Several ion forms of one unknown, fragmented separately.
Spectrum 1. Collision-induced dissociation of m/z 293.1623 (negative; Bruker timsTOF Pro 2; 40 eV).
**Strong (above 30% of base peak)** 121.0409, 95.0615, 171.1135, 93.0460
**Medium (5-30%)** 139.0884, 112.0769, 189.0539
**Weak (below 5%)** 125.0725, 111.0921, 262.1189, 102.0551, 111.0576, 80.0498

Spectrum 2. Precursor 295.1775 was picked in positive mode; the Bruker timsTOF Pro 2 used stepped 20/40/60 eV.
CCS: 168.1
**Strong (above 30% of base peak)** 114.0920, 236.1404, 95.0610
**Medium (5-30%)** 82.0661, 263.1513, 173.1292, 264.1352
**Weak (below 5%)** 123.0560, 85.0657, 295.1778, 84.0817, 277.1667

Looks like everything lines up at 294.1696 from 293.1623 as [M-H]-, 294.1702 from 295.1775 as [M+H]+ neutral.
Molecular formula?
C14H22N4O3
Fragmentation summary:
from the [M-H]- precursor, 171.1135 C8H15N2O2-, 139.0884 C7H11N2O-, 121.0409 C6H5N2O-, 95.0615 C5H7N2-, 93.0460 C5H5N2-
Structure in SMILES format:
CNC(=O)C1(COC)CCCN1C(=O)Cc1cc(C)[nH]n1
